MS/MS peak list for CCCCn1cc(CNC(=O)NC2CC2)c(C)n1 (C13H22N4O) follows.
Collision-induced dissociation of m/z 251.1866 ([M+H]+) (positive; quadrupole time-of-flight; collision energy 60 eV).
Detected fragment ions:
- above 30% of base peak: 95.061 [C5H7N2+]
- 5-30%: 66.034 [C4H4N+] 68.050 [C4H6N+] 83.061 [C4H7N2+] 109.076 [C6H9N2+]
- below 5%: 138.067 [C6H8N3O+]
Ion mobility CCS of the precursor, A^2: 165.3
